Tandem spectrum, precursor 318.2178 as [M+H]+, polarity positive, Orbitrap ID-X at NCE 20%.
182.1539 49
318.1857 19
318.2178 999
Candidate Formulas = C18H27N3O2 (+0.6 ppm), C11H27N9S (-1.5 ppm), C16H32NO3P (-4.6 ppm), C13H27F4N3O (+4.7 ppm); 7 CHNOPSFCl formulas within 5 ppm
Formula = C18H27N3O2
Fragments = 182.1539 C11H20NO+
Rdbe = 7
Smiles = O=c1ccc(C2CC2)nn1C1CCN(CC2CCOCC2)CC1
